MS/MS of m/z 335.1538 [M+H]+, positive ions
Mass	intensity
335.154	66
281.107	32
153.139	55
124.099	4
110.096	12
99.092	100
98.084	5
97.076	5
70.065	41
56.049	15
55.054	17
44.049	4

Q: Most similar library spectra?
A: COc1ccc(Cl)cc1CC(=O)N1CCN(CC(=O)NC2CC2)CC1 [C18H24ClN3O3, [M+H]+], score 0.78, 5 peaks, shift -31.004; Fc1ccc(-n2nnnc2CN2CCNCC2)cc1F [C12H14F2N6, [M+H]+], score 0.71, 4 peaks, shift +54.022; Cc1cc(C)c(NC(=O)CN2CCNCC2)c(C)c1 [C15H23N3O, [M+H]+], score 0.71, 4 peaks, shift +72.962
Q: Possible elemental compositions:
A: C16H28ClO3P (+0.2 ppm), C16H22N4O2S (+0.5 ppm), C9H22N10S2 (-1.5 ppm), C15H27ClN2O2S (-4.9 ppm); 27 CHNOPSFCl formulas within 5 ppm
Q: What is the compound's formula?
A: C16H22N4O2S
Q: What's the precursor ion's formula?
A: C16H23N4O2S+
Q: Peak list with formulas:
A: 281.107 C12H17N4O2S+; 153.139 C9H17N2+; 110.096 C7H12N+; 99.092 C5H11N2+; 97.076 C5H9N2+; 70.065 C4H8N+; 56.049 C3H6N+; 55.054 C4H7+
Q: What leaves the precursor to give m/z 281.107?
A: C4H6
Q: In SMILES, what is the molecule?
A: O=S1(=O)N=C(CN2CCN(CC3CC3)CC2)Nc2ccccc21
Q: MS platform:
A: Orbitrap ID-X, MSn scans merged into one pseudo-MS2
Q: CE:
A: stepped or merged NCE 20/40/45/60
